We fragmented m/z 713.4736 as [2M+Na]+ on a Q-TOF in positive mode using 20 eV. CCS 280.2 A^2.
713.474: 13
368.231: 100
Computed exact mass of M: 345.2416
What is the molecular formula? C20H31N3O2
